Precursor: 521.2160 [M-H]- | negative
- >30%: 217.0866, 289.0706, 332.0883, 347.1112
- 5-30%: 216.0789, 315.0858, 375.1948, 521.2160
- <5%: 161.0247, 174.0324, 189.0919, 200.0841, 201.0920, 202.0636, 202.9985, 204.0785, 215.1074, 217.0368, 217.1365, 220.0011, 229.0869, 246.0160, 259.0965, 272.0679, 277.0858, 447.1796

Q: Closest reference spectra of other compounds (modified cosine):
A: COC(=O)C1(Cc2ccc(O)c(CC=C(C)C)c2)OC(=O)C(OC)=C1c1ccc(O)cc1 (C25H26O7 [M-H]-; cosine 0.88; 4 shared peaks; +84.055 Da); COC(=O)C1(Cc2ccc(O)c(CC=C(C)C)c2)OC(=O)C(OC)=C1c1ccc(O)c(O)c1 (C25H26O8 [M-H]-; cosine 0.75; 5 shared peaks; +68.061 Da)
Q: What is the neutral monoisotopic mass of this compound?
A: 522.2254
Q: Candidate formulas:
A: C24H30ClF3N8 (-0.2 ppm), C24H35FN6O2S2 (-2.7 ppm), C30H34O8 (-4.0 ppm), C26H33ClF2N4O3 (+4.5 ppm), C19H41ClFN4O5PS (+4.8 ppm); 175 CHNOPSFCl formulas within 5 ppm
Q: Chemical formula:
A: C30H34O8
Q: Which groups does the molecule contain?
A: ester; lactone; phenol; methoxy; benzene ring; prenyl
Q: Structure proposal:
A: c1(CC2(C(=O)OC)OC(=O)C(OC)=C2c2cc(O)c(O)c(CC=C(C)C)c2)ccc(O)c(CC=C(C)C)c1
Q: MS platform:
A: Orbitrap ID-X
Q: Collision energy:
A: merged NCE 20/30/60
